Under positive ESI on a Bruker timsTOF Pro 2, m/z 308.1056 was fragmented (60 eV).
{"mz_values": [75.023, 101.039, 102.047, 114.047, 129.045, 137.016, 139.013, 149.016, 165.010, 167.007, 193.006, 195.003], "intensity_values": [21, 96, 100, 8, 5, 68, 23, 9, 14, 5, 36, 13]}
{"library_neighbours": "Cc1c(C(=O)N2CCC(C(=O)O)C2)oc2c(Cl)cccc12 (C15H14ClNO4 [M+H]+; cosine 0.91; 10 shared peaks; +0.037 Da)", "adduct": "[M+H]+", "candidate_formulas": "C16H18ClNO3 (+2.6 ppm), C12H11F2N7O (-3.2 ppm), C9H20F3N3OS2 (-5.4 ppm); 46 CHNOPSFCl formulas within 10 ppm", "formula": "C16H18ClNO3", "name": "4-(7-chloro-3-methyl-1-benzofuran-2-carbonyl)-2,6-dimethylmorpholine", "smiles": "Cc1c(C(=O)N2CC(C)OC(C)C2)oc2c(Cl)cccc12"}
